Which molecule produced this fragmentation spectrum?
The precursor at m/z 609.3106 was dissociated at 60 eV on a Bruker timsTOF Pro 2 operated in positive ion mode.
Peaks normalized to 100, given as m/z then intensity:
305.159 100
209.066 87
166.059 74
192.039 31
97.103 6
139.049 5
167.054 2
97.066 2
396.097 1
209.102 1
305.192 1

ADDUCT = [2M+H]+
NEUTRAL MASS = 304.1511
PRECURSOR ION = C26H39F6N8O2+
FRAGMENTS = 166.059 C5H7F3N3+; 97.103 C7H13+
FORMULA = C13H19F3N4O
RDBE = 5
GROUPS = urea, pyrazole, trifluoromethyl
NAME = 3-[(1-methylcyclopentyl)methyl]-1-[1-(2,2,2-trifluoroethyl)-1H-pyrazol-4-yl]urea
SMILES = CC1(CNC(=O)Nc2cnn(CC(F)(F)F)c2)CCCC1
